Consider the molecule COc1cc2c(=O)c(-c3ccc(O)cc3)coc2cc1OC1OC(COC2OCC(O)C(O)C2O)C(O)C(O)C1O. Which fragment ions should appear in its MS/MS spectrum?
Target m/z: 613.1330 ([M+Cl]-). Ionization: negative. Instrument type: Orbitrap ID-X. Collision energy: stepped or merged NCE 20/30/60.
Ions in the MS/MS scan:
240.043 0.06
268.038 0.45
283.061 1.00
